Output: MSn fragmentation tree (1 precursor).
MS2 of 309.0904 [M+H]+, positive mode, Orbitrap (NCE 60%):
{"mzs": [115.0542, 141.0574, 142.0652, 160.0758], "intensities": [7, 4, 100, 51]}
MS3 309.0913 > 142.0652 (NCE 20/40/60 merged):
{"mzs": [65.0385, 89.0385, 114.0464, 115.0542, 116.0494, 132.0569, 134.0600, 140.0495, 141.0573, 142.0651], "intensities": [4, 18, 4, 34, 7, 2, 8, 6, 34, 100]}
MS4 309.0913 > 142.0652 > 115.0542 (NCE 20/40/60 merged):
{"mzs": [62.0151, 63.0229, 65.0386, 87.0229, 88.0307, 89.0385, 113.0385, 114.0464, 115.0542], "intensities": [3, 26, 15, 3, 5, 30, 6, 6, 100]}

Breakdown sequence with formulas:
C14H17N2O4S+ -(C4H9NO4S)-> C10H8N+ -(CHN)-> C9H7+
formula	C14H16N2O4S
smiles	CC(C(=O)O)N(C)S(=O)(=O)Cc1cccc2cccnc12
